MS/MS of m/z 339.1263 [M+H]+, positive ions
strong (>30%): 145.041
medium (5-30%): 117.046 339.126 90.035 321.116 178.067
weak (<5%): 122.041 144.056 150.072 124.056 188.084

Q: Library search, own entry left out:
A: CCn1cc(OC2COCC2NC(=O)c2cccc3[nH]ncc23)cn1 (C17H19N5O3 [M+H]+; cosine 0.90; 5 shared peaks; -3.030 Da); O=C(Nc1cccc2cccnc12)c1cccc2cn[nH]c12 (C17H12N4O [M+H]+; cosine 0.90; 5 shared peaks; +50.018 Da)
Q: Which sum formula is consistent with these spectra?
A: C18H15FN4O2
Q: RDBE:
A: 13
Q: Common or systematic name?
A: N-[1-(2-fluorophenyl)-2-oxopyrrolidin-3-yl]-1H-indazole-7-carboxamide
Q: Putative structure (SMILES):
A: O=C(NC1CCN(c2ccccc2F)C1=O)c1cccc2cn[nH]c12
Q: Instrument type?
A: Bruker timsTOF Pro 2
Q: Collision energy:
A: stepped 20/40/60 eV
Q: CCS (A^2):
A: 177.2
